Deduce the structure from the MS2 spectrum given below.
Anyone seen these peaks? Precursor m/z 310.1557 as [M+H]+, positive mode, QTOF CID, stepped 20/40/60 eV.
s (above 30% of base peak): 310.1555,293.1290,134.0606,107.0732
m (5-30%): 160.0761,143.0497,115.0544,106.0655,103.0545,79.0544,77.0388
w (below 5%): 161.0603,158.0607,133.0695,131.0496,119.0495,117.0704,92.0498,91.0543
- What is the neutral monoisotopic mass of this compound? 309.1477
- The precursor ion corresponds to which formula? C18H20N3O2+
- Annotated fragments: 293.1290 C18H17N2O2+, 160.0761 C10H10NO+, 134.0606 C8H8NO+, 107.0732 C7H9N+, 106.0655 C7H8N+
- Peak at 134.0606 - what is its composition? C8H8NO+
- What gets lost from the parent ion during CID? H3N (ammonia) to 293.1290
- What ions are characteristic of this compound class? 91.0543 = benzyl/tropylium, 77.0388 = phenyl
- Which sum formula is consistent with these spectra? C18H19N3O2
- What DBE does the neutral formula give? 11
- Detected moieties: amide, benzene ring, pyridine
- Elucidated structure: Cc1ccc(CC(=O)N2CCc3c(cccc3C(N)=O)C2)cn1
